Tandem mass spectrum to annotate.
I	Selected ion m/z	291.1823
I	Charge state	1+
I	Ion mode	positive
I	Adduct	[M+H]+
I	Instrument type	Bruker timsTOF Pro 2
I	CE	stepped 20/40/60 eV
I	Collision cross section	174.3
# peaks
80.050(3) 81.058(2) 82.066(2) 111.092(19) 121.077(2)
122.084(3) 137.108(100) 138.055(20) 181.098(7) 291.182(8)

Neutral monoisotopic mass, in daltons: 290.1743
Precursor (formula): C15H23N4O2+
What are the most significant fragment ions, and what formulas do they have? 181.098 C9H13N2O2+, 138.055 C7H8NO2+, 137.108 C8H13N2+, 111.092 C6H11N2+
Can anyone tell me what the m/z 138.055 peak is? C7H8NO2+
Product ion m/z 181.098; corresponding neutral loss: C6H10N2
Neutral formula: C15H22N4O2
Q: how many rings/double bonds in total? 7
Which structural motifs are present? amide; pyrazole
Tentative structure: Cc1nn(C)c(C)c1C(C)NC(=O)c1ncoc1C(C)C
